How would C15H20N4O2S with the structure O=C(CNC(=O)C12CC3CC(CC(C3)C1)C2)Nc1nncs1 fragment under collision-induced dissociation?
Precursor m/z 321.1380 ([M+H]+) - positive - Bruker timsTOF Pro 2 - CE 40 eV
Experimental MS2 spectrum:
102.0122 : 111, 135.1173 : 999, 163.1119 : 73, 220.1340 : 53
Ion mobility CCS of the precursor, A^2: 177.5
